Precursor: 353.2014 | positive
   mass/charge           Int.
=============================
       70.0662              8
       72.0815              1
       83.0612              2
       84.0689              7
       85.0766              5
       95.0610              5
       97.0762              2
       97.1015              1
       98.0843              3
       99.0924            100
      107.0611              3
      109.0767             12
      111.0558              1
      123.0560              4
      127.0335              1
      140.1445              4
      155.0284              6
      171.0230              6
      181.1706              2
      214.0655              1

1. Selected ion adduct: [M+H]+
2. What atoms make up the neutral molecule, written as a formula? C17H28N4O2S
3. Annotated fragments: 109.0767 C6H9N2+; 99.0924 C5H11N2+; 70.0662 C4H8N+
4. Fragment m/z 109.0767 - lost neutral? C11H20N2O2S
5. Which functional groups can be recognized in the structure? tertiary amine; sulfonamide; piperazine; imidazole
6. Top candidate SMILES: O=S(=O)(c1cnc2n1CCC2)N1CCN(CC2CCCCC2)CC1
7. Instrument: Bruker timsTOF Pro 2
8. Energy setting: 60 eV
9. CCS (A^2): 184.6
